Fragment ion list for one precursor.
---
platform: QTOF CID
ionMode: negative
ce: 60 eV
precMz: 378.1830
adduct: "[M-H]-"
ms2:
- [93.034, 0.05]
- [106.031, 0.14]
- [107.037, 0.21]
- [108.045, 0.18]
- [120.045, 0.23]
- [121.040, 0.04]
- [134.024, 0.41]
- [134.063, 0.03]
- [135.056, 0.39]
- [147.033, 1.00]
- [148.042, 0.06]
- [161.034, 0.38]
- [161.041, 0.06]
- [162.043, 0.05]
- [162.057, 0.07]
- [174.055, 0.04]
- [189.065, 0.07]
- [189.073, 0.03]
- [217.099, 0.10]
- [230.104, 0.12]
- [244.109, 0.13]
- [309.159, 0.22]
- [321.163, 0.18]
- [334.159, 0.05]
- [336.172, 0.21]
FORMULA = C22H25N3O3
GROUPS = amide; lactam; tertiary amine; benzene ring; piperidine
SMILES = c1cccc(CN2CCC(C(=O)Nc3ccc4c(c3)N(C)C(=O)CO4)CC2)c1
NAME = 1-benzyl-N-(4-methyl-3-oxo-3,4-dihydro-2H-1,4-benzoxazin-6-yl)piperidine-4-carboxamide
